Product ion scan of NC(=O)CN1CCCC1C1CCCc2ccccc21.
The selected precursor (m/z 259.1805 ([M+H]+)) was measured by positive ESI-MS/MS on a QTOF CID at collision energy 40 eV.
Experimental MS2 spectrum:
91.055:28 115.055:17 117.070:50 128.063:45 129.070:46 131.086:100 141.071:47 143.086:40
Ion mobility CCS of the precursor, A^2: 156.9
